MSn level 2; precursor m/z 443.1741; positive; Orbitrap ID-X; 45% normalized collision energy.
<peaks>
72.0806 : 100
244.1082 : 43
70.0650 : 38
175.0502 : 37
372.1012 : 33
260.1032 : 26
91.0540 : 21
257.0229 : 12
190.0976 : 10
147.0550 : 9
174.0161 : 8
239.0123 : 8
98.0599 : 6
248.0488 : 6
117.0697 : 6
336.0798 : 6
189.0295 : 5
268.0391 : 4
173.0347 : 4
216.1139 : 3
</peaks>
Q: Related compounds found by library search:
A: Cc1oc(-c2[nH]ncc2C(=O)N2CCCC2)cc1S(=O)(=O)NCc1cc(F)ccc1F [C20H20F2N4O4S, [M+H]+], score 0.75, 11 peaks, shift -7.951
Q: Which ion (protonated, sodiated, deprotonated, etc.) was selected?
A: [M+H]+
Q: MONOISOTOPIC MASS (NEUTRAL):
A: 442.1675
Q: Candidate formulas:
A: C22H26N4O4S (-1.5 ppm), C13H26N6O11 (+2.0 ppm), C15H31F4N2O4PS (-2.3 ppm), C13H25F2N8O5P (+3.3 ppm), C14H26Cl2F2N10 (-4.2 ppm); 109 CHNOPSFCl formulas within 5 ppm
Q: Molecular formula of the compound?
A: C22H26N4O4S
Q: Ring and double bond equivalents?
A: 12
Q: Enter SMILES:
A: Cc1oc(-c2[nH]ncc2C(=O)N2CCCC2)cc1S(=O)(=O)NCCCc1ccccc1
Q: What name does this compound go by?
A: 2-METHYL-N-(3-PHENYLPROPYL)-5-[4-(PYRROLIDINE-1-CARBONYL)-1H-PYRAZOL-5-YL]FURAN-3-SULFONAMIDE
